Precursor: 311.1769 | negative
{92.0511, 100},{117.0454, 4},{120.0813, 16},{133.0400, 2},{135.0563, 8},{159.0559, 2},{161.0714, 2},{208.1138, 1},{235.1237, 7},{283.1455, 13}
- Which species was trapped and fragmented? [M-H]-
- Which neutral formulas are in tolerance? C19H24N2O2 (+1.3 ppm), C16H25FN2O3 (-2.4 ppm), C12H21FN8O (+6.2 ppm), C12H29FN4S2 (+7.7 ppm); 26 CHNOPSFCl formulas within 10 ppm
- What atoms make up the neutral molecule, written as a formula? C19H24N2O2
- What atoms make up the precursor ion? C19H23N2O2-
- Molecular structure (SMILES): Cc1cccc(CC(CO)NC(=O)c2cc[nH]c2C2CCC2)c1
- Proper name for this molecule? 2-cyclobutyl-N-[1-hydroxy-3-(3-methylphenyl)propan-2-yl]-1H-pyrrole-3-carboxamide
- Instrument: Bruker timsTOF Pro 2
- Energy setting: 40 eV
- Collision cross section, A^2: 178.4
